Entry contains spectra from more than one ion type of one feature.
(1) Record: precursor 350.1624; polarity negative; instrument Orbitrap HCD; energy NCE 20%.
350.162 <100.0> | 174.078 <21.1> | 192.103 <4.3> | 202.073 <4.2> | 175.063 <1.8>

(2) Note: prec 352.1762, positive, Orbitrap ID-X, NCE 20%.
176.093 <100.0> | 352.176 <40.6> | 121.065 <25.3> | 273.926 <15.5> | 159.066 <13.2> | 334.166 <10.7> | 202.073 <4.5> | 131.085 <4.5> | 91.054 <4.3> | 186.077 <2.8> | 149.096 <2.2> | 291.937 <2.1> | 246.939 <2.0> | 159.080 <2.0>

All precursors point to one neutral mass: 351.1697 from 350.1624 as [M-H]-, 351.1689 from 352.1762 as [M+H]+.
What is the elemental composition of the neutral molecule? C19H21N5O2. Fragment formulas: from the [M+H]+ precursor, 334.166 C19H20N5O+; 202.073 C9H8N5O+; 176.093 C8H10N5+; 159.066 C8H7N4+; 131.085 C10H11+. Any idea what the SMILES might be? CC(O)(CCc1ccccc1)C(=O)NCc1nc(-c2ccccn2)n[nH]1.
